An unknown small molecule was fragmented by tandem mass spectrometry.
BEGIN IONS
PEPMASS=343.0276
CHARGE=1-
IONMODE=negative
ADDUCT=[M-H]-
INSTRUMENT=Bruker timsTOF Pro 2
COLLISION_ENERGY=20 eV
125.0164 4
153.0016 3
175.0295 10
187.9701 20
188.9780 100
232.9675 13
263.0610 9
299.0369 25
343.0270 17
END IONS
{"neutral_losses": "CO2 (carbon dioxide) to 299.0369", "formula": "C12H13ClN4O4S", "groups": "carboxylic acid, aniline nitrogen, sulfonamide, benzene ring, aryl chloride", "name": "3-chloro-5-[(1,5-dimethyl-1H-1,2,3-triazol-4-yl)sulfamoyl]-2-methylbenzoic acid", "smiles": "Cc1c(Cl)cc(S(=O)(=O)Nc2nnn(C)c2C)cc1C(=O)O"}
